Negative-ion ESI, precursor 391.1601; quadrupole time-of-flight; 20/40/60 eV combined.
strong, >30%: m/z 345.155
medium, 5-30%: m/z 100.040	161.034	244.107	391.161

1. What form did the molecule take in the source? [M+HCOO]-
2. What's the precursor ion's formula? C16H22F3N4O4-
3. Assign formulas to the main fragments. 345.155 C15H20F3N4O2-; 244.107 C11H13F3N3-; 161.034 C6H4F3N2-; 100.040 C4H6NO2-
4. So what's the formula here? C15H21F3N4O2
5. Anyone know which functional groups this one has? alcohol; urea; pyridine; piperidine; trifluoromethyl
6. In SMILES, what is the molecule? CC(O)CNC(=O)NC1CCN(c2ccc(C(F)(F)F)cn2)CC1
